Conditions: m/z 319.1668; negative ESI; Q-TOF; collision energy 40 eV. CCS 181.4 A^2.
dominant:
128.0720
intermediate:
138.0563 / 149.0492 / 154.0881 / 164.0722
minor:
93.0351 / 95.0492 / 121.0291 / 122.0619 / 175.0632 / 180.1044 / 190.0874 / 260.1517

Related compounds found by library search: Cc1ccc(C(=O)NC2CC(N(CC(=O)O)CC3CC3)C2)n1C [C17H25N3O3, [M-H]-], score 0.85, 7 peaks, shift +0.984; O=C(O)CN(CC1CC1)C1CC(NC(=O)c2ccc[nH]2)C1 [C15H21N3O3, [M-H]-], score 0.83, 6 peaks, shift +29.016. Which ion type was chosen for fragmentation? [M-H]-. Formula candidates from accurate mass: C17H24N2O4 (+1.5 ppm), C18H20N6 (-2.7 ppm), C15H21FN6O (-6.3 ppm), C8H23F3N8S (+7.0 ppm), C7H23ClF2N10 (-7.2 ppm); 27 CHNOPSFCl formulas within 10 ppm. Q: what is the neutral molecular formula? C17H24N2O4. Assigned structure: O=C(NC1CC(N(CC(=O)O)CC2CC2)C1)c1cc(C)oc1C. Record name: 2-[(cyclopropylmethyl)[3-(2,5-dimethylfuran-3-amido)cyclobutyl]amino]acetic acid.
